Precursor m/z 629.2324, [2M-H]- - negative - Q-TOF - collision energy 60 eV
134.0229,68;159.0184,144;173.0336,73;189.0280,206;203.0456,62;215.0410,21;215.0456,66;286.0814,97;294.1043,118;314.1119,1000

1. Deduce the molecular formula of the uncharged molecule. C14H16F3N3O2
2. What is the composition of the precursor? C28H31F6N6O4-
3. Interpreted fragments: 314.1119 C14H15F3N3O2-, 286.0814 C12H11F3N3O2-, 189.0280 C7H4F3N2O-, 173.0336 C7H4F3N2-
4. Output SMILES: c1(C(F)(F)F)cc(C(=O)N2CC(NC(=O)C3CCC3)C2)c[nH]1
